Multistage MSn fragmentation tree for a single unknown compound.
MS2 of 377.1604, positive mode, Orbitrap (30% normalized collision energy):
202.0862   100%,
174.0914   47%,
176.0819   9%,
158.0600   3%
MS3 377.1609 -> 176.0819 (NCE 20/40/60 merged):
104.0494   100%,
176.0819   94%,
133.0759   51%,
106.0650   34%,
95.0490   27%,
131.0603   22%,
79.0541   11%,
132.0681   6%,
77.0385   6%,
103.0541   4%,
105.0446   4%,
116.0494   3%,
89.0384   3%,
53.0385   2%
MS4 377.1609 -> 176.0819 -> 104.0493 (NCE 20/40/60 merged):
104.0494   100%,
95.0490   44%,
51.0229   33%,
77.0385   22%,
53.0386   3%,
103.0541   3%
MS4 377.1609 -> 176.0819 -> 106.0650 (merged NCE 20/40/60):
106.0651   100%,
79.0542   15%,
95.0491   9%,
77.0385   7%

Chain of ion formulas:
C21H21N4O3+ -(C12H11NO2)-> C9H10N3O+ -(C2H4N2O)-> C7H6N+
C21H21N4O3+ -(C12H11NO2)-> C9H10N3O+ -(C2H2N2O)-> C7H8N+
{"adduct": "[M+H]+", "formula": "C21H20N4O3", "smiles": "O=C(CCC1Cc2ccccc2NC1=O)Nc1c(-c2ccccc2)[nH][nH]c1=O"}
